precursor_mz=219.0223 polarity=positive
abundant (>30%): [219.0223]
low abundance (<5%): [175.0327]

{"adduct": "[M+H]+", "candidate_formulas": "C10H6N2O2S (+0.1 ppm), C5H9F2O5P (-2.5 ppm), C5H7ClN6S (+4.0 ppm); 10 CHNOPSFCl formulas within 5 ppm", "formula": "C10H6N2O2S", "precursor_ion": "C10H7N2O2S+", "smiles": "c1ccc2nc3sc(C(=O)O)cc3n2c1", "instrument": "Orbitrap ID-X", "collision_energy": "NCE 20"}
